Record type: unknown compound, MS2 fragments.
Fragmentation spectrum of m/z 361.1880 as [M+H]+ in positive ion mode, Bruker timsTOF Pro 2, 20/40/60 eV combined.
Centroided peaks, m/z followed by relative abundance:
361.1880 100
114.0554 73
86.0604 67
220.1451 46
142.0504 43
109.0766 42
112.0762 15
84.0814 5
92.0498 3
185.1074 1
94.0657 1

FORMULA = C18H24N4O4
GROUPS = amide, lactam, pyridine, piperidine, morpholine
NAME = N-(4-methylpyridin-2-yl)-1-[2-(3-oxomorpholin-4-yl)acetyl]piperidine-4-carboxamide
SMILES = Cc1ccnc(NC(=O)C2CCN(C(=O)CN3CCOCC3=O)CC2)c1
